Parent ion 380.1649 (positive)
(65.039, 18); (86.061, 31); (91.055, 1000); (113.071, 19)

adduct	[M+H]+
formula	C18H25N3O4S
fragments	91.055 C7H7+, 86.061 C4H8NO+
smiles	CC(C)c1nnc(C2CN(S(=O)(=O)CC(C)c3ccccc3)CCO2)o1
instrument	Bruker timsTOF Pro 2
collision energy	60 eV
ccs	186.2
